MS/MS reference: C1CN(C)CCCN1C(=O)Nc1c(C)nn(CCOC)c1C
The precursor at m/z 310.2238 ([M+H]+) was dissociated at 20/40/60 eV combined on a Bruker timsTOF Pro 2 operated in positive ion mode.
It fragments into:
72.0823: 27
87.0928: 74
113.0720: 34
113.1081: 22
115.1242: 999
196.1088: 60
